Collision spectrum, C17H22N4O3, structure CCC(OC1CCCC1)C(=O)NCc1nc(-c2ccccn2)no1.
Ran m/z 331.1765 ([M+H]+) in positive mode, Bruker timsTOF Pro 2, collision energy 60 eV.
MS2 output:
peak_mz      Height       ion
78.0340      100          C5H4N+
105.0450     27
120.0560     47           C6H6N3+
148.0509     39           C7H6N3O+
CCS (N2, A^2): 188.4
